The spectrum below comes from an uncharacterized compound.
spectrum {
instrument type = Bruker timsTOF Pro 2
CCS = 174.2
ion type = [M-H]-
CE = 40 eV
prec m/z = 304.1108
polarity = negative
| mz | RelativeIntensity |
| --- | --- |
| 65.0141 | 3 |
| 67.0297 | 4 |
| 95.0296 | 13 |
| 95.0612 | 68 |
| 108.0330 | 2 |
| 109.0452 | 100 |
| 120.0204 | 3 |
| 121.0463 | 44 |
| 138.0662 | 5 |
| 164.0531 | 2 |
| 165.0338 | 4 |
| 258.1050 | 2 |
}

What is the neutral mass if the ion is [M-H]-? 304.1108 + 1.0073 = 305.1181 Da.
formula_candidates=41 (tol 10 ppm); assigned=C15H16FN3O3; error=+1.7 ppm; rdbe=9
Which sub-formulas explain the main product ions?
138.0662 C6H8N3O-, loss of C9H7FO2
121.0463 C8H6F-, loss of C7H9N3O3
120.0204 C5H2N3O-, loss of C10H13FO2
109.0452 C7H6F-, loss of C8H9N3O3
95.0612 C5H7N2-, loss of C10H8FNO3
95.0296 C6H4F-, loss of C9H11N3O3
67.0297 C3H3N2-, loss of C12H12FNO3
Cleaved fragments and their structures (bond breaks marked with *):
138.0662 *NC(=O)c1cnn(CC)c1
121.0463 *C(*)Cc1ccc(F)cc1
120.0204 *Cn1cc(C(=O)N*)cn1
109.0452 *Cc1ccc(F)cc1
Matched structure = 2-[(1-ethyl-1H-pyrazol-4-yl)formamido]-3-(4-fluorophenyl)propanoic acid, C15H16FN3O3, CCn1cc(C(=O)NC(Cc2ccc(F)cc2)C(=O)O)cn1
